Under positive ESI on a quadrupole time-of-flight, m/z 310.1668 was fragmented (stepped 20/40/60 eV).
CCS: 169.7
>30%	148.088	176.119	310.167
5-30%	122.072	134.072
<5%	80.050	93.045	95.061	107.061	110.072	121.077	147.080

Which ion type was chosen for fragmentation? [M+H]+
Molecule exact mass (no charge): 309.1590
Formulas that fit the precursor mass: C17H19N5O (+1.8 ppm), C14H20FN5O2 (-1.9 ppm), C12H19F4N5 (+6.0 ppm); 21 CHNOPSFCl formulas within 10 ppm
Give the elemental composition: C17H19N5O
Double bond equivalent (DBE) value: 11
What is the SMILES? Cc1ccc(N2CCCC(Nc3nc4ccccc4o3)C2)nn1
